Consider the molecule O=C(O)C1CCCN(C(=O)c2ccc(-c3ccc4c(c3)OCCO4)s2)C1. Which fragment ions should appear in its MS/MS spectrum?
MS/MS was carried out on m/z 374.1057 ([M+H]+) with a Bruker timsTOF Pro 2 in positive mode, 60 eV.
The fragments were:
s (above 30% of base peak): [173.060]
m (5-30%): [189.001, 217.033, 245.027]
w (below 5%): [147.044]
CCS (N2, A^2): 190.0
